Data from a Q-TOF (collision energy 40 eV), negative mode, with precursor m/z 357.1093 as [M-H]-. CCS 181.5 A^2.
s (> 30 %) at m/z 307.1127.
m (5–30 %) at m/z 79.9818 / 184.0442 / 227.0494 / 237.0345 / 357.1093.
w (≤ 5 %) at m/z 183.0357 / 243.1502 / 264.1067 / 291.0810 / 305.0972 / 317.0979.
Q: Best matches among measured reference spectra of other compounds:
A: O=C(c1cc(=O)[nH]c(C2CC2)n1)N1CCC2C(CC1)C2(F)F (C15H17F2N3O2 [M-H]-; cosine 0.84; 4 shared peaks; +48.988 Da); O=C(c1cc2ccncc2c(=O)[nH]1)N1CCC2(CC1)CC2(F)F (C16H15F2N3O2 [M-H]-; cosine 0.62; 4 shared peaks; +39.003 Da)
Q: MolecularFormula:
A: C16H20F2N2O3S
Q: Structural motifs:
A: amide; sulfonamide; benzene ring; piperidine
Q: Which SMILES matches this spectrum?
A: c1(C)cc(S(N)(=O)=O)cc(C(=O)N2CCC3(C)C(C2)C3(F)F)c1C
Q: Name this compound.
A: 3-{7,7-difluoro-6-methyl-3-azabicyclo[4.1.0]heptane-3-carbonyl}-4,5-dimethylbenzene-1-sulfonamide
